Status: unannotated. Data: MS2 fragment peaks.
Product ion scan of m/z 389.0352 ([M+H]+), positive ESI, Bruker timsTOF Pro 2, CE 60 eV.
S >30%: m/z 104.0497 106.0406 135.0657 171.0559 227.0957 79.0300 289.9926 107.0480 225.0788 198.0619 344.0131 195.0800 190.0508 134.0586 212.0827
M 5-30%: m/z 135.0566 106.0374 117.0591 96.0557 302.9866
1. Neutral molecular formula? C15H13BrN6O2
2. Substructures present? amide, benzene ring, pyrazole, pyrimidine, aryl bromide
3. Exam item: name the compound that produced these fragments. 2-(4-{[6-(2-bromophenoxy)pyrimidin-4-yl]amino}-1H-pyrazol-1-yl)acetamide
4. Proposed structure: NC(=O)Cn1cc(Nc2cc(Oc3ccccc3Br)ncn2)cn1
